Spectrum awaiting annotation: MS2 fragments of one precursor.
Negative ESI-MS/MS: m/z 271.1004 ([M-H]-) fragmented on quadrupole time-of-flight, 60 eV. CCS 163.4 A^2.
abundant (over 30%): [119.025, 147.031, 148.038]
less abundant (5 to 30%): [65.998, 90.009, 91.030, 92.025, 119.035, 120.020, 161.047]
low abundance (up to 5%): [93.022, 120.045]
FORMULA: C14H13FN4O
SMILES: Cc1cc(CNc2ncnc3onc(C)c23)ccc1F
